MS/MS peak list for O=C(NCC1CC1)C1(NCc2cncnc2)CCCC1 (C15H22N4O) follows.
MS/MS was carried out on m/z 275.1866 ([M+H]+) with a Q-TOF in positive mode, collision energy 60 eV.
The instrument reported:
- m/z = 66.0339, ab = 455, annotation = C4H4N+
- m/z = 67.0535, ab = 24, annotation = C5H7+
- m/z = 81.0449, ab = 25, annotation = C4H5N2+
- m/z = 93.0448, ab = 999, annotation = C5H5N2+
- m/z = 94.0534, ab = 36, annotation = C5H6N2+
- m/z = 95.0476, ab = 50, annotation = C6H7O+
- m/z = 117.0569, ab = 32, annotation = C8H7N+
- m/z = 121.0759, ab = 89, annotation = C7H9N2+
- m/z = 131.0717, ab = 33, annotation = C9H9N+
- m/z = 176.1185, ab = 35, annotation = C10H14N3+
CCS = 171.2
